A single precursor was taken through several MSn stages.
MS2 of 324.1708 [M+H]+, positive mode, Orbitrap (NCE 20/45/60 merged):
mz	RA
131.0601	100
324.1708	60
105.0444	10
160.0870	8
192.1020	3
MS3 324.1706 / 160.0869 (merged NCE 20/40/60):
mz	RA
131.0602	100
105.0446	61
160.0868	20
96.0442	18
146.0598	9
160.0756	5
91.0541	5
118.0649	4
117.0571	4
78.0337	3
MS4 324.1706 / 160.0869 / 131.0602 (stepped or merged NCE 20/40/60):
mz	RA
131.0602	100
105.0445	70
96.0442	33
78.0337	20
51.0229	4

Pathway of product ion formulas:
C19H22N3O2+, minus C10H12O2 gives C9H10N3+, minus CH3N gives C8H7N2+
Chemical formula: C19H21N3O2
Candidate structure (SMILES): COc1cc2c(cc1OC)CN(Cc1cn3ccccc3n1)CC2
